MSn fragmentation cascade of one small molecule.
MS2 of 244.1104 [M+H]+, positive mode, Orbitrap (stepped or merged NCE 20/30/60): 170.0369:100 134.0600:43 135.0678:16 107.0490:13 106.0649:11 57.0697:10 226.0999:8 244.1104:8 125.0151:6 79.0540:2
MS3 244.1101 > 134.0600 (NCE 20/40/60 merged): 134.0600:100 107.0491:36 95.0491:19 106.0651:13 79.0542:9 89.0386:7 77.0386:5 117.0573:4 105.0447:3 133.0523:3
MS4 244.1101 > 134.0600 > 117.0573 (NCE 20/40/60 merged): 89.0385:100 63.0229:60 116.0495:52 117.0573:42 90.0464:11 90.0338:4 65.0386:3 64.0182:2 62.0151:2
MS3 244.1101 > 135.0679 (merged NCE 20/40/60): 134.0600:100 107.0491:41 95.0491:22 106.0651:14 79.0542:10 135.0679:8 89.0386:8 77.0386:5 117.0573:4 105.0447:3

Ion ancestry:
C12H19ClNO2+ -(C4H11ClO)-> C8H8NO+ -(HO)-> C8H7N+
C12H19ClNO2+ -(C4H10ClO)-> C8H9NO+
Q: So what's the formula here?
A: C12H18ClNO2
Q: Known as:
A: Hoku-81
Q: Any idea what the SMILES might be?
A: N(CC(O)c1ccc(O)cc1Cl)C(C)(C)C
